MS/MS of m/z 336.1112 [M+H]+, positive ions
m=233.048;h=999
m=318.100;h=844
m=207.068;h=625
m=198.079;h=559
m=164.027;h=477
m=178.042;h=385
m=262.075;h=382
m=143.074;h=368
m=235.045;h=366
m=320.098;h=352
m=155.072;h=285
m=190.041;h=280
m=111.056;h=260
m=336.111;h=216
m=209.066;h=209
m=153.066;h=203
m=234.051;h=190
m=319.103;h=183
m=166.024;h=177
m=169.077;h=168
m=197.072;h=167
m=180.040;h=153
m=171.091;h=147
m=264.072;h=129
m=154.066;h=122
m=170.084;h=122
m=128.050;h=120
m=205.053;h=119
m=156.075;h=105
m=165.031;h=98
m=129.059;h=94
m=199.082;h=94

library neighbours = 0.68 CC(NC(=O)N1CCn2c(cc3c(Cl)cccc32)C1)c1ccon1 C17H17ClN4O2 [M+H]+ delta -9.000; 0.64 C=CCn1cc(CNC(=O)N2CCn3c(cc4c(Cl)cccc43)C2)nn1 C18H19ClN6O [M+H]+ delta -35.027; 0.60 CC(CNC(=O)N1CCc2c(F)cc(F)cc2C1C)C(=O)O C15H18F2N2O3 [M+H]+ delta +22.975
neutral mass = 335.1037
formula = C16H18ClN3O3
fragments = 318.100 C16H17ClN3O2+; 233.048 C12H10ClN2O+; 207.068 C11H12ClN2+; 178.042 C10H9ClN+; 164.027 C9H7ClN+
smiles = CC(CNC(=O)N1CCn2c(cc3ccc(Cl)cc32)C1)C(=O)O
instrument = Bruker timsTOF Pro 2
collision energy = stepped 20/40/60 eV
ccs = 175.5
